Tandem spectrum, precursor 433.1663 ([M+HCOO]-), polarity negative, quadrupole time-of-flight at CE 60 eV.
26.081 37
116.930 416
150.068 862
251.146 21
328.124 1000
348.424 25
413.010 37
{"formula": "C20H25ClN4O2", "groups": "amide, benzene ring, pyrazole, aryl chloride", "smiles": "CC(=O)NCC1CCn2ncc(C(=O)N(C)C(C)c3cccc(Cl)c3)c2C1"}
